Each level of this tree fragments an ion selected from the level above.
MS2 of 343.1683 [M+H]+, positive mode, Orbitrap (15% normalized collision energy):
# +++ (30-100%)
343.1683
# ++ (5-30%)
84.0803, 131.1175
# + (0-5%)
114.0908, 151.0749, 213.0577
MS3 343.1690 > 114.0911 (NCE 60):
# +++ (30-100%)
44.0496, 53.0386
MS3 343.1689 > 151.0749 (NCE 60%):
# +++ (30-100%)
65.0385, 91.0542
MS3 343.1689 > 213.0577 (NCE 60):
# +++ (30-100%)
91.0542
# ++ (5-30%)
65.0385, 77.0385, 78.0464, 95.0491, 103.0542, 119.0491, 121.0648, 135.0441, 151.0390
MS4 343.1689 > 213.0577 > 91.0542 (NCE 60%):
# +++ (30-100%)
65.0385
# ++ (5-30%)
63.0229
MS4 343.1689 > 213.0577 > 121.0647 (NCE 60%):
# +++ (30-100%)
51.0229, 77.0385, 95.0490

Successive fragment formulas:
C16H27N2O4S+ -(C10H15NO3S)-> C6H12NO+
C16H27N2O4S+ -(C6H14N2O)-> C10H13O3S+ -(C3H6O3S)-> C7H7+
Question: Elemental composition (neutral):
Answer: C16H26N2O4S
Question: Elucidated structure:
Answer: COc1cc(C(C)NCC2(O)CCN(C)C2)ccc1S(C)(=O)=O
